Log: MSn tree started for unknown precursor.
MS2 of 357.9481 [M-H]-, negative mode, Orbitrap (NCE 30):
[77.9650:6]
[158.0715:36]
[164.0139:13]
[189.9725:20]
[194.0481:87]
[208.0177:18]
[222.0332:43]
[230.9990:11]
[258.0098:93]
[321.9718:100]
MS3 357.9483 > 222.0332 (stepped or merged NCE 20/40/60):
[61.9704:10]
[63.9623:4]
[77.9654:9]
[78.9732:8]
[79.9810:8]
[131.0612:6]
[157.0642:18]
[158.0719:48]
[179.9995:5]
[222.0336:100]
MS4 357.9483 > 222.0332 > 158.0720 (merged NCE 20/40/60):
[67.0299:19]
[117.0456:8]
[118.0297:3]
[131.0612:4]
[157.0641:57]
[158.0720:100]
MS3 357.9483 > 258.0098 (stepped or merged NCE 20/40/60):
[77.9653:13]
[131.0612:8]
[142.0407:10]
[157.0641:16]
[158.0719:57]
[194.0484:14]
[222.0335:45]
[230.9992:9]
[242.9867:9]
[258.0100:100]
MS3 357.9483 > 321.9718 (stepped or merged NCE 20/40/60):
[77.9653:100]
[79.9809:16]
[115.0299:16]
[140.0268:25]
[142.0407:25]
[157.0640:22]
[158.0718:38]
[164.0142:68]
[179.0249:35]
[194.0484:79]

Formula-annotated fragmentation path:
C9H10Cl2N3O4S2- -(Cl2H2O2S)-> C9H8N3O2S-
C9H10Cl2N3O4S2- -(ClHO2S)-> C9H9ClN3O2S-
C9H10Cl2N3O4S2- -(ClH)-> C9H9ClN3O4S2-
{"formula": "C9H11Cl2N3O4S2", "class": "Thiadiazines / Benzothiadiazines", "smiles": "O=S(N)(=O)c1cc2c(cc1Cl)NC(CCl)N(C)S2(=O)=O", "name": "methyclothiazide"}
